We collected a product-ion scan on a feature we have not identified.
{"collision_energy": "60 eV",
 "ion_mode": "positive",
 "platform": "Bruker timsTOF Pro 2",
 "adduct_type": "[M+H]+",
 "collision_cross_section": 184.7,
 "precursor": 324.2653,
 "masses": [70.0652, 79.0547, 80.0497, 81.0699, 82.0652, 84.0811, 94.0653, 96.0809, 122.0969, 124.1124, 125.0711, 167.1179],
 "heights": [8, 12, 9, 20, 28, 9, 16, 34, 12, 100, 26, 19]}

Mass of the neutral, [M+H]+ basis: 324.2653 - 1.0073 = 323.2580 Da
We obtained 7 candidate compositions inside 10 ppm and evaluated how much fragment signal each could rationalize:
C11H33N9S +0.2 ppm, 6%
C18H33N3O2 +2.3 ppm, 100%
C13H31F2N7 -8.9 ppm, 6%
Chosen: C18H33N3O2. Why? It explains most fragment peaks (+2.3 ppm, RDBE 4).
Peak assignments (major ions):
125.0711 C6H9N2O+, loss of C12H25NO
124.1124 C8H14N+, loss of C10H20N2O2
96.0809 C6H10N+, loss of C12H24N2O2
82.0652 C5H8N+, loss of C13H26N2O2
81.0699 C6H9+, loss of C12H25N3O2
Annotated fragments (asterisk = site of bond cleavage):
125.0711 *C(=O)NC1CCN(*)CC1
124.1124 *C1CCN(CC=C)CC1
81.0699 *C1CCCCC1
This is 1-(2-cyclohexyl-2-hydroxypropyl)-3-[1-(prop-2-en-1-yl)piperidin-4-yl]urea (C18H33N3O2): C=CCN1CCC(NC(=O)NCC(C)(O)C2CCCCC2)CC1
